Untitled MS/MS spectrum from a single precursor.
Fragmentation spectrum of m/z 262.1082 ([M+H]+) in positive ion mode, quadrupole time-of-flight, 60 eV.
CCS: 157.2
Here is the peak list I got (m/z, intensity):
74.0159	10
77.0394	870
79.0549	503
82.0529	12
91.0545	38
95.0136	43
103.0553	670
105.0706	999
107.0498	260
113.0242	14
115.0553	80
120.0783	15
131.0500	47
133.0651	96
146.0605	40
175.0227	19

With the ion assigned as [M+H]+, the free molecule has mass 262.1082 - 1.0073 = 261.1009.
My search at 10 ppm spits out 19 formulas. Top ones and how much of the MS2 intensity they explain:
C14H15NO4 +3.1 ppm, 99%
C12H12FN5O -6.4 ppm, 98%
C8H16N5O3P +7.1 ppm, 99%
C14H16ClN3 -9.0 ppm, 98%
C7H12FN7O3 +9.0 ppm, 99%
Tied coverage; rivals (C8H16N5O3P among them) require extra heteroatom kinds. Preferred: C14H15NO4, +3.1 ppm, RDBE 8.
Peak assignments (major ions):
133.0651 C9H9O+, loss of C5H7NO3
115.0553 C9H7+, loss of C5H9NO4
107.0498 C7H7O+, loss of C7H9NO3
105.0706 C8H9+, loss of C6H7NO4
103.0553 C8H7+, loss of C6H9NO4
79.0549 C6H7+, loss of C8H9NO4
77.0394 C6H5+, loss of C8H11NO4; phenyl
Candidate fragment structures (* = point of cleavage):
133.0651 *C1COc2ccccc2C1
79.0549 *c1ccccc1*
77.0394 *c1ccccc1*
The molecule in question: 1-[(3,4-dihydro-2H-1-benzopyran-3-yl)carbamoyl]cyclopropane-1-carboxylic acid (C14H15NO4), SMILES C(=O)(O)C1(C(=O)NC2COc3ccccc3C2)CC1.
